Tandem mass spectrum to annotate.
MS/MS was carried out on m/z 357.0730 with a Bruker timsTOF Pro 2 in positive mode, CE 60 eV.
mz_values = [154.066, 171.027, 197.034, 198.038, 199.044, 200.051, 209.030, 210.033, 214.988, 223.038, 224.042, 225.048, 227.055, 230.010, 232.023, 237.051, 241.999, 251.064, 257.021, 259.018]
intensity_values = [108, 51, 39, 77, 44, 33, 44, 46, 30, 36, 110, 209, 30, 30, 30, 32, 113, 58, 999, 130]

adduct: [M+H]+
formula: C18H16N2O2S2
smiles: Cc1ccc(-c2csc3ncnc(SC4CC(C)OC4=O)c23)cc1
